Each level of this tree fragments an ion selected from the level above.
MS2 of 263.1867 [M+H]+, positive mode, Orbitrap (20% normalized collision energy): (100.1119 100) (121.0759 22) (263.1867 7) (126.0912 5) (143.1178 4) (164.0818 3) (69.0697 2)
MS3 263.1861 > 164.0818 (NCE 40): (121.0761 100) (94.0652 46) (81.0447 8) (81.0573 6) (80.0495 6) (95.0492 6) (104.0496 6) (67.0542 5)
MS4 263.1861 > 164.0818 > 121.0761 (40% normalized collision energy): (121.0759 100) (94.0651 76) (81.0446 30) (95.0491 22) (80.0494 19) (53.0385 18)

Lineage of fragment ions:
C14H23N4O+ -(C6H13N)-> C8H10N3O+ -(CHNO)-> C7H9N2+
- State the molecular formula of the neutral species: C14H22N4O
- What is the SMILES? CN(C(=O)NC1CCc2cn[nH]c2C1)C1CCCC1
